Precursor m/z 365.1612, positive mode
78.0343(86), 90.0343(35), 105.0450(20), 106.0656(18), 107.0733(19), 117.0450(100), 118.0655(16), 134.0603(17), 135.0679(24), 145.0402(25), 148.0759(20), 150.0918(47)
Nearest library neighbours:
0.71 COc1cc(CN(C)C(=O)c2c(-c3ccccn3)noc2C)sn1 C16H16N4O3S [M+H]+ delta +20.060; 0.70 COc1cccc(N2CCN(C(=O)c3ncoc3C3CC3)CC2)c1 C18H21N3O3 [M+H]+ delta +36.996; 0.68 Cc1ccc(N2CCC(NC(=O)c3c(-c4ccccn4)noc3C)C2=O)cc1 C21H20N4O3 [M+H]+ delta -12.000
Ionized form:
[M+H]+
Exact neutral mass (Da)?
364.1535
Candidate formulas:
C17H29FO3S2 (-0.8 ppm), C20H20N4O3 (+1.1 ppm), C14H22F2N4O5 (-5.2 ppm), C13H17FN10O2 (+5.3 ppm), C10H21ClF4N8 (+7.0 ppm); 83 CHNOPSFCl formulas within 10 ppm
What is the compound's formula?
C20H20N4O3
Top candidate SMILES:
COc1cccc(N2CCN(C(=O)c3cc(-c4ccccn4)no3)CC2)c1
MS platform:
Bruker timsTOF Pro 2
Collision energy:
60 eV
Collision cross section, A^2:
198.0
